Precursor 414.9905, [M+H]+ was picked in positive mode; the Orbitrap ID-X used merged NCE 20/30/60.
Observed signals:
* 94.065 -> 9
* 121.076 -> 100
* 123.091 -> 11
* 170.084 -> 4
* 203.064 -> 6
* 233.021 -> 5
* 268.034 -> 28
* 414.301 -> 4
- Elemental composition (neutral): C15H14N2O4S4
- Resolved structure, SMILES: Cc1cccc(NS(=O)(=O)c2cccs2)c1NS(=O)(=O)c1cccs1
